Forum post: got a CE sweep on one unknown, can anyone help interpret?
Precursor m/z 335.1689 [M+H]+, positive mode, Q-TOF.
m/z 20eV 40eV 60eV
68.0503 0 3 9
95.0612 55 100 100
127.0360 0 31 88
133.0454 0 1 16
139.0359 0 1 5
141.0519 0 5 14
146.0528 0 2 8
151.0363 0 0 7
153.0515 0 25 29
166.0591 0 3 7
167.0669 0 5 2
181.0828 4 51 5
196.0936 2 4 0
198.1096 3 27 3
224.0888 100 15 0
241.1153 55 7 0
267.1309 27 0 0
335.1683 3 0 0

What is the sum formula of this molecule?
C17H20F2N4O
Report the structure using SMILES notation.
CC(NC(=O)N1CCC(c2ccc(F)c(F)c2)CC1)c1cn[nH]c1
